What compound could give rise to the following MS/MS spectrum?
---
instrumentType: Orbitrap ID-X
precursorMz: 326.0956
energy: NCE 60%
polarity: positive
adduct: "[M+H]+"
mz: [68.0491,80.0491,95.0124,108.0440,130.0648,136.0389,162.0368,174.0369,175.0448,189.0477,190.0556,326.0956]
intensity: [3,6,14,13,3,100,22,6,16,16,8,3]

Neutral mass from [M+H]+: 326.0956 - 1.0073 = 325.0883 Da.
Accurate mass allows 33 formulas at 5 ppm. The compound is C17H15N3O2S (-0.5 ppm, 12 rings plus double bonds).
The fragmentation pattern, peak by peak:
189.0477 C10H9N2S+, loss of C7H7NO2
175.0448 C10H9NS+, loss of C7H7N2O2
162.0368 C9H8NS+, loss of C8H8N2O2
136.0389 C7H6NO2+, loss of C10H10N2S
108.0440 C6H6NO+, loss of C11H10N2OS
Taken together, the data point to COc1ccc(C(=O)NCc2ccnc(-c3cccs3)c2)cn1 (C17H15N3O2S).
